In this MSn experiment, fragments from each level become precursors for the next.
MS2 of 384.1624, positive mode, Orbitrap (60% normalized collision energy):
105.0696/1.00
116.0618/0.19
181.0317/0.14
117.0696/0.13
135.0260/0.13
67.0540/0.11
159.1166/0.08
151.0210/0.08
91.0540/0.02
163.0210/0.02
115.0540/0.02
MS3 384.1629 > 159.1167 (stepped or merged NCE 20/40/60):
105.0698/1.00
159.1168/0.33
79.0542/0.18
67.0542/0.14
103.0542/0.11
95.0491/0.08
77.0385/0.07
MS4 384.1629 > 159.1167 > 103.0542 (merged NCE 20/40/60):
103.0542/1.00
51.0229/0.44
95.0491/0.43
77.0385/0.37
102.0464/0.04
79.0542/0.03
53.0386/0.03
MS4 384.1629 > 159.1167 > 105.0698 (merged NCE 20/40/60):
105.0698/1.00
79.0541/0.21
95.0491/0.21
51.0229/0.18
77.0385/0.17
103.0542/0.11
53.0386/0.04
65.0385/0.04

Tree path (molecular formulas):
C22H26NO3S+ -(C10H11NO3S)-> C12H15+ -(C4H8)-> C8H7+
C22H26NO3S+ -(C10H11NO3S)-> C12H15+ -(C4H6)-> C8H9+
Question: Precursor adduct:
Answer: [M+H]+
Question: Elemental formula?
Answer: C22H25NO3S
Question: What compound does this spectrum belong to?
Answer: N-[1-(3-methylphenyl)cyclopentyl]-1,1-dioxo-3,4-dihydro-2H-1lambda6-benzothiopyran-4-carboxamide
Question: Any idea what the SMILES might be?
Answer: Cc1cccc(C2(NC(=O)C3CCS(=O)(=O)c4ccccc43)CCCC2)c1
